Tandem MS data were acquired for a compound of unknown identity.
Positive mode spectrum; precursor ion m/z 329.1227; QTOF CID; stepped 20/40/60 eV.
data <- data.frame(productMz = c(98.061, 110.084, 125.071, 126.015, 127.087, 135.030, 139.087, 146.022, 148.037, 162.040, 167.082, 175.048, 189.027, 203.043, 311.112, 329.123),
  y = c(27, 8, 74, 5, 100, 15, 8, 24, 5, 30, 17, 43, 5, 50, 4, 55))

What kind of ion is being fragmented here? [M+H]+. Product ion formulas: 203.043 C8H6F3N2O+, 175.048 C7H6F3N2+, 167.082 C8H11N2O2+, 162.040 C6H5F3N2+, 146.022 C6H3F3N+, 139.087 C7H11N2O+, 127.087 C6H11N2O+, 125.071 C6H9N2O+. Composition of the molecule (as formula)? C14H15F3N4O2. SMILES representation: Cc1nn(C)c(C)c1OCC(=O)Nc1cc(C(F)(F)F)ccn1.
